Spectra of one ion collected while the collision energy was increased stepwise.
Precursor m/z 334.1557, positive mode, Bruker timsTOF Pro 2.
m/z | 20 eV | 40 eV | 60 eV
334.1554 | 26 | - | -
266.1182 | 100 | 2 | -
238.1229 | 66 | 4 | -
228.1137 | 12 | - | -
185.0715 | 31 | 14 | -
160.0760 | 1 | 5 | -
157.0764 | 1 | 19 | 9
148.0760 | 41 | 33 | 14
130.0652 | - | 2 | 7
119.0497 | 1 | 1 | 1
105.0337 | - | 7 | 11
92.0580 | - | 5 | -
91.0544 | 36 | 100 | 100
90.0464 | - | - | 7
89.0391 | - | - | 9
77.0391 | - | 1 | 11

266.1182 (C17H16NO2+) dominates at low energy and 91.0544 (C7H7+) at high energy.
adduct: [M+H]+
fragments: 266.1182 C17H16NO2+; 238.1229 C16H16NO+; 228.1137 C13H14N3O+; 185.0715 C11H9N2O+; 157.0764 C10H9N2+; 148.0760 C9H10NO+; 105.0337 C7H5O+; 91.0544 C7H7+
formula: C20H19N3O2
smiles: O=C(c1ccc(Cn2cccn2)cc1)N1CCOc2ccccc2C1
